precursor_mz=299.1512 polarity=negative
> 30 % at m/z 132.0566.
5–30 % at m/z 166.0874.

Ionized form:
[M-H]-
Formula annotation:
C16H20N4O2
Precursor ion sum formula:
C16H19N4O2-
Lost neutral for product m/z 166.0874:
C7H7N3
Which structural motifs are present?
amide; benzene ring; imidazole
Proposed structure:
O=C(CNC(=O)C1CCCCC1)Nc1nc2ccccc2[nH]1
Instrument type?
Orbitrap ID-X
Energy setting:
NCE 60
